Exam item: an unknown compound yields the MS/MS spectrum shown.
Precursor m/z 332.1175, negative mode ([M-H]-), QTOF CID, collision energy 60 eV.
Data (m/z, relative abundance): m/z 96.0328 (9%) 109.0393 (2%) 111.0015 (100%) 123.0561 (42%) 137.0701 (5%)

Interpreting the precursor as [M-H]- gives M = 332.1175 + 1.0073, i.e. 333.1248 Da.
Q: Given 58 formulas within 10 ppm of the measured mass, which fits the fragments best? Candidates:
C12H17F2N5O4 -0.3 ppm, 100%
C10H20ClN9S -0.9 ppm, 100%
C17H20ClN3O2 +1.1 ppm, 100%
C16H20N3O3P +1.6 ppm, 100%
C12H21Cl2N7 +3.7 ppm, 100%
Coverage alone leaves C17H20ClN3O2 and C12H21Cl2N7 tied. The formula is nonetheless C17H20ClN3O2 (+1.1 ppm, RDBE 9).
My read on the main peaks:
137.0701 C7H9N2O-, loss of C10H10ClNO
123.0561 C6H7N2O-, loss of C11H12ClNO
111.0015 C6H4Cl-, loss of C11H15N3O2
Suggested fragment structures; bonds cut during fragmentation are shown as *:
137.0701 *Nc1c(C)noc1C(C)C
111.0015 *c1ccc(Cl)cc1
So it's C1CC(c2ccc(Cl)cc2)N1C(=O)Nc1c(C)noc1C(C)C, which fits C17H20ClN3O2.
